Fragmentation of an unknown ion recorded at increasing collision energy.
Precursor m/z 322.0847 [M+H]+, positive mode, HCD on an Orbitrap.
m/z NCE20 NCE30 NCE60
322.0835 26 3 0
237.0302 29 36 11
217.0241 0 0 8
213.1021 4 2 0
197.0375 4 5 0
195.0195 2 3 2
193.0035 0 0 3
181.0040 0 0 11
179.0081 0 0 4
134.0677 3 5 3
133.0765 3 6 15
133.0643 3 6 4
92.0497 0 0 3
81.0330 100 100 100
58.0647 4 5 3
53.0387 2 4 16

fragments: 133.0765 C8H9N2+; 81.0330 C5H5O+; 53.0387 C4H5+
formula: C14H15N3O4S
smiles: CN1c2ccccc2N(CC(=O)NCc2ccco2)S1(=O)=O
